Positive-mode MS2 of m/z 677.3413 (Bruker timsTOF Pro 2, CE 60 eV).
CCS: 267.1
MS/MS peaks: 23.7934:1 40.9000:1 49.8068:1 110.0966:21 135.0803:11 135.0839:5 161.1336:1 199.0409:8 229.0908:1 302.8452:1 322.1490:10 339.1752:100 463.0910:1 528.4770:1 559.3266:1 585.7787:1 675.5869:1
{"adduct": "[2M+H]+", "formula": "C17H26N2O3S", "rdbe": "6", "name": "8-(2-methoxy-3,5-dimethylbenzenesulfonyl)-2,8-diazaspiro[4.5]decane", "smiles": "COc1c(C)cc(C)cc1S(=O)(=O)N1CCC2(CCNC2)CC1"}
